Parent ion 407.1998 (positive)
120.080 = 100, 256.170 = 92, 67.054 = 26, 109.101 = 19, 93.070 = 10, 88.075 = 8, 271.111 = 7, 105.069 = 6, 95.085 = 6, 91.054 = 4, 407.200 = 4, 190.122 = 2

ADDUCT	[M+H]+
CANDIDATE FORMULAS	C13H26N8O7 (+0.2 ppm), C21H30N2O4S (-0.3 ppm), C19H32F2N2OS2 (+0.3 ppm); 63 CHNOPSFCl formulas within 5 ppm
FORMULA	C21H30N2O4S
PRECURSOR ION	C21H31N2O4S+
SMILES	O=C(CC1CC2CCC1C2)NCc1ccccc1CS(=O)(=O)N1CCOCC1
INSTRUMENT	Orbitrap ID-X
COLLISION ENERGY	merged NCE 20/30/60
